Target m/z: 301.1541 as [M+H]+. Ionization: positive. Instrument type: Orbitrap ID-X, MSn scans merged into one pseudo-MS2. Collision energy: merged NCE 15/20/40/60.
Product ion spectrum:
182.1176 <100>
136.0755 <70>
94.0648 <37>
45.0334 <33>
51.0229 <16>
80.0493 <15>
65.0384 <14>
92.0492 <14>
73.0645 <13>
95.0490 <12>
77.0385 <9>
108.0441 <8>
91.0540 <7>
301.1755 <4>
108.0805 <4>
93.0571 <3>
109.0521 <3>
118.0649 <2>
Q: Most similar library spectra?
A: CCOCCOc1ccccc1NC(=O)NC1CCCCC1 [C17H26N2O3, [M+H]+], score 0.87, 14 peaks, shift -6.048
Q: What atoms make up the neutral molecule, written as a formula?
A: C17H20N2O3
Q: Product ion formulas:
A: 182.1176 C10H16NO2+, 136.0755 C8H10NO+, 94.0648 C6H8N+
Q: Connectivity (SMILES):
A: CCOCCOc1ccccc1NC(=O)Nc1ccccc1
